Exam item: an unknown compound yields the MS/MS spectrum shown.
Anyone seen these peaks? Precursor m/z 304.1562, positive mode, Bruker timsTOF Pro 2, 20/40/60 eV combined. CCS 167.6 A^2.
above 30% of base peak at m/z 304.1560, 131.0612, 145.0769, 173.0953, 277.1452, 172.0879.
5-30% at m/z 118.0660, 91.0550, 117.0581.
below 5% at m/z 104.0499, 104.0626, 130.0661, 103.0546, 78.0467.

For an [M+H]+ ion, the uncharged species has mass 304.1562 - 1.0073 = 303.1489 Da.
A 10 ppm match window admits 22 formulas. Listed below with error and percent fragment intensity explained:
C18H17N5 +1.7 ppm, 100%
C17H22ClN3 -4.3 ppm, 86%
C15H21N5S -9.4 ppm, 86%
Looks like C18H17N5 is the answer: fragments fit, +1.7 ppm, RDBE 13.
Peak-by-peak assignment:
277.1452 C17H17N4+, loss of hydrogen cyanide (CHN)
173.0953 C10H11N3+, loss of C8H7N2
172.0879 C10H10N3+, loss of C8H8N2
145.0769 C9H9N2+, loss of C9H9N3
131.0612 C8H7N2+, loss of C10H11N3
118.0660 C8H8N+, loss of C10H10N4
117.0581 C8H7N+, loss of C10H11N4
104.0499 C7H6N+, loss of C11H12N4
91.0550 C7H7+, loss of C11H11N5; benzyl/tropylium
Product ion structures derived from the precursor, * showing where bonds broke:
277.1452 *Cc1ccc(NCc2ccc(-n3cncn3)c(C)c2)cc1
173.0953 *Cc1ccc(-n2cncn2)c(C)c1
172.0879 *Cc1ccc(-n2cncn2)c(C)c1
145.0769 *CNc1ccc(CC#N)cc1
Record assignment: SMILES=Cc1cc(CNc2ccc(CC#N)cc2)ccc1-n1cncn1; formula=C18H17N5
